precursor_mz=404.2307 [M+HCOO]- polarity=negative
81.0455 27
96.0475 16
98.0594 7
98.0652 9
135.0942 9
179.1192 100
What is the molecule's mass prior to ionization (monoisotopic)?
359.2321
Neutral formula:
C19H29N5O2
What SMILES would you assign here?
CCN1C(=O)CCC(C(=O)NCC2=CCN(C)CC2)C1c1ccnn1C
Which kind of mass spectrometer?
Bruker timsTOF Pro 2
CE:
60 eV
CCS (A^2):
197.0
